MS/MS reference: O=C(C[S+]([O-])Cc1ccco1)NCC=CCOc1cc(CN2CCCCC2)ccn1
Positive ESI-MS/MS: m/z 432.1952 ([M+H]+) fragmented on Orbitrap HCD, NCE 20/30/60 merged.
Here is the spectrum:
>30%:
98.096; 159.035; 193.133; 351.160
5-30%:
70.065; 81.033; 111.068; 240.069
